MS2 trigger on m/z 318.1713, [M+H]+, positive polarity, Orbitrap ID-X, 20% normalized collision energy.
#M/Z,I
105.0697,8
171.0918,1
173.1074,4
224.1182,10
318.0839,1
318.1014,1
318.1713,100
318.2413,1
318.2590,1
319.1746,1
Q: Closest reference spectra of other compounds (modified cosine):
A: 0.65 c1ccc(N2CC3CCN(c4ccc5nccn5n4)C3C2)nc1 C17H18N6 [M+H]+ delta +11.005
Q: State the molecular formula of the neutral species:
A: C19H19N5
Q: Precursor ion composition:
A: C19H20N5+
Q: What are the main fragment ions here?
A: 224.1182 C14H14N3+; 173.1074 C11H13N2+
Q: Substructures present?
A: benzene ring; pyridine; pyrrolidine
Q: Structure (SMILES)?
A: C1CN(c2cnc3ccccc3n2)C2CN(c3ccccn3)CC12
